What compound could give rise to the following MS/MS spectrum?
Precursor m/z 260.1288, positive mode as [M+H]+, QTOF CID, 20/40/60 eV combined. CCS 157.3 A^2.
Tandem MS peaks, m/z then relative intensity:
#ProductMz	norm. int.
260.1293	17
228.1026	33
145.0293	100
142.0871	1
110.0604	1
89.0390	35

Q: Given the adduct [M+H]+, what is the neutral mass? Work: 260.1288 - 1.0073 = 259.1215 Da.
Searched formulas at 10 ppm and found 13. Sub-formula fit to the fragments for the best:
C8H17N7OS 0.0 ppm, 100%
C15H17NO3 +2.6 ppm, 100%
C8H14FN7O2 +8.6 ppm, 100%
Rather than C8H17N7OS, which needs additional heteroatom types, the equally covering C15H17NO3 is selected (+2.6 ppm, RDBE 8).
Which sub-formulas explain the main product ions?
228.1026 C14H14NO2+, loss of methanol (CH4O)
145.0293 C9H5O2+, loss of C6H13NO
89.0390 C7H5+, loss of C8H13NO3
Substructures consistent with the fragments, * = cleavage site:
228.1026 *C1CCCN(C(=O)c2cc3ccccc3o2)C1
145.0293 *C(=O)c1cc2ccccc2o1
On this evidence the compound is 1-(1-benzofuran-2-carbonyl)-3-methoxypiperidine (C15H17NO3), SMILES COC1CCCN(C(=O)c2cc3ccccc3o2)C1.
